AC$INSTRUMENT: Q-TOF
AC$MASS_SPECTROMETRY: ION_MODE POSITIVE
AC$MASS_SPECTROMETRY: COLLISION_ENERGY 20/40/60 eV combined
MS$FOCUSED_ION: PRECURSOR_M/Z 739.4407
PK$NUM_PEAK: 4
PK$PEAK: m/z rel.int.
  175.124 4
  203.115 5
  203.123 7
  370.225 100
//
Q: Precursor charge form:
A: [2M+H]+
Q: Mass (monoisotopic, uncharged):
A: 369.2165
Q: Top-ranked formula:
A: C20H27N5O2
Q: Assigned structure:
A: Cc1ccc(N2CCC(C(=O)N3CCC(c4nc(C)no4)CC3)CC2)nc1
